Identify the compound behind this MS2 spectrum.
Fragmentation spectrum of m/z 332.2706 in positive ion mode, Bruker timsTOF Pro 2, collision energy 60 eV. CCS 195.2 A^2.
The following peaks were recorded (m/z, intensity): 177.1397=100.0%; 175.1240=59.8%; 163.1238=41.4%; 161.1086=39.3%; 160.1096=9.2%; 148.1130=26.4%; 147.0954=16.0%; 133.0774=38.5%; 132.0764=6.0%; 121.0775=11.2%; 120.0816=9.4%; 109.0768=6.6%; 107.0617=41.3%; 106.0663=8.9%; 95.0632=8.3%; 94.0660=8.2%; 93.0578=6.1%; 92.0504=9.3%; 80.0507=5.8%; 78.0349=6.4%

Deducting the [M+H]+ adduct from the precursor gives 332.2706 - 1.0073 = 331.2633 Da.
How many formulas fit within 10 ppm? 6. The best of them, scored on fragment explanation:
C17H34FN3O2 -0.5 ppm, 28%
C18H38NO2P -2.1 ppm, 56%
C19H38ClNO -2.6 ppm, 14%
C20H33N3O +2.9 ppm, 91%
Taking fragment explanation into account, C20H33N3O ranks highest (+2.9 ppm; RDBE 6).
Given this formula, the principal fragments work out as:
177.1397 C11H17N2+, loss of C9H17NO
175.1240 C11H15N2+, loss of C9H19NO
163.1238 C10H15N2+, loss of C10H19NO
161.1086 C10H13N2+, loss of C10H21NO
133.0774 C8H9N2+, loss of C12H25NO
121.0775 C7H9N2+, loss of C13H25NO
107.0617 C6H7N2+, loss of C14H27NO
Interpreted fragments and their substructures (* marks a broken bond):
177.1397 *Cc1ccc(N2CCCCC2)nc1
175.1240 *Cc1ccc(N2CCCCC2)nc1
163.1238 *c1ccc(N2CCCCC2)nc1
161.1086 *c1ccc(N2CCCCC2)nc1
Answer: 4-({[6-(piperidin-1-yl)pyridin-3-yl]methyl}amino)-1-(propan-2-yl)cyclohexan-1-ol; C20H33N3O; CC(C)C1(O)CCC(NCc2ccc(N3CCCCC3)nc2)CC1
